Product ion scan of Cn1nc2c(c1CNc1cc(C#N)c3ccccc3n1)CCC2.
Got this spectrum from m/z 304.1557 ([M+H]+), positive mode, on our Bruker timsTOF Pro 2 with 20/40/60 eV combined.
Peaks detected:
SMALL PEAKS (0-5%)	94.0656	106.0657 [C7H8N+]	107.0708	153.0452 [C10H5N2+]
MID-SIZE PEAKS (5-30%)	123.0920 [C7H11N2+]	182.0716 [C11H8N3+]	304.1565 [C18H18N5+]
BIG PEAKS (30-100%)	135.0923 [C8H11N2+]
Ion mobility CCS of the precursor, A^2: 174.8
